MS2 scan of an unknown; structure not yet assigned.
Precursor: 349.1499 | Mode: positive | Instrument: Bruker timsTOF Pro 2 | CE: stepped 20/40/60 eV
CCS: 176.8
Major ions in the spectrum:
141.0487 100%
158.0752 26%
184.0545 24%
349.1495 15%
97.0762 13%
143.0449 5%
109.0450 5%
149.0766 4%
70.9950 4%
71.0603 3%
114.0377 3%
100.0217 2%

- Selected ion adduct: [M+H]+
- Give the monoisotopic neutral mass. 348.1420
- Interpreted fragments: 184.0545 C7H10N3OS+; 158.0752 C6H12N3S+; 149.0766 C10H10F+; 109.0450 C7H6F+; 97.0762 C5H9N2+
- Top-ranked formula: C17H21FN4OS
- SMILES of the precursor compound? CN(C)c1nc(CNC(=O)NCC2(c3ccccc3F)CC2)cs1
